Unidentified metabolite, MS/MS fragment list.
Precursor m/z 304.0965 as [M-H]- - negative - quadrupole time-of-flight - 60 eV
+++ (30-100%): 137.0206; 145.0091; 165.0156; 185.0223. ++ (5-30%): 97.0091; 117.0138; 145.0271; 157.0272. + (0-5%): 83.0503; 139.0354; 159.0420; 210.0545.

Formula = C14H15F4NO2
Smiles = C(=O)(Cc1ccc(C(F)(F)F)cc1)N1CC(F)CC1CO
